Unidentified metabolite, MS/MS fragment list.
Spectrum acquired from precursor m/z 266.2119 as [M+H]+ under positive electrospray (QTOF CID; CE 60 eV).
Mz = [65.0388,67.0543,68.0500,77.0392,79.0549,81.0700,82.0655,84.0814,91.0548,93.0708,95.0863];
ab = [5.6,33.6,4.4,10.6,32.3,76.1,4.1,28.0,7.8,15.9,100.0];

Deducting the [M+H]+ adduct from the precursor gives 266.2119 - 1.0073 = 265.2046 Da.
Searched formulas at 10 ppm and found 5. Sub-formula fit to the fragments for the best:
C9H27N7S -0.9 ppm, 9%
C16H27NO2 +1.7 ppm, 100%
C13H28FNO3 -2.6 ppm, 21%
C11H28ClN5 +4.9 ppm, 0%
C9H24FN7O +7.5 ppm, 30%
Selected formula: C16H27NO2 (error +1.7 ppm, RDBE 4).
Product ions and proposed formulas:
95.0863 C7H11+, loss of C9H17NO2
93.0708 C7H9+, loss of C9H19NO2
91.0548 C7H7+, loss of C9H21NO2
84.0814 C5H10N+, loss of C11H18O2
81.0700 C6H9+, loss of C10H19NO2
79.0549 C6H7+, loss of C10H21NO2
67.0543 C5H7+, loss of C11H21NO2
Substructure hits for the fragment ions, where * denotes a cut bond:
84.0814 *C1CN(*)CC1C
81.0700 *C1CCCCC1*
79.0549 *C1CCCCC1*
The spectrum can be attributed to 1-(decahydronaphthalene-2-carbonyl)-4-methylpyrrolidin-3-ol, C16H27NO2, CC1CN(C(=O)C2CCC3CCCCC3C2)CC1O.
